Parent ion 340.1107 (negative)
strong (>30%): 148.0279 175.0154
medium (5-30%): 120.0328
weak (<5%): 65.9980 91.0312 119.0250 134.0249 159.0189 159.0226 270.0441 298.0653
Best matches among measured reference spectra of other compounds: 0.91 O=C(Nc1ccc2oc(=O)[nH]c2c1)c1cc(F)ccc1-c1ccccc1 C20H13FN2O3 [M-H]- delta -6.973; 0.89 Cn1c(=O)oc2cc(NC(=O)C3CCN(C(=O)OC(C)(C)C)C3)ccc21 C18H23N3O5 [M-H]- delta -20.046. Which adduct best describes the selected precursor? [M-H]-. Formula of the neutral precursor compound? C18H16FN3O3. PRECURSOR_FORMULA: C18H15FN3O3-. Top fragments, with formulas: 175.0154 C8H3N2O3-; 148.0279 C7H4N2O2-; 134.0249 C7H4NO2-; 120.0328 C6H4N2O-. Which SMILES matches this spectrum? O=C(Nc1ccc2oc(=O)[nH]c2c1)c1ccc(N2CCCC2)c(F)c1. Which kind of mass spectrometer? Bruker timsTOF Pro 2. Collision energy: 60 eV. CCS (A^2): 187.0.
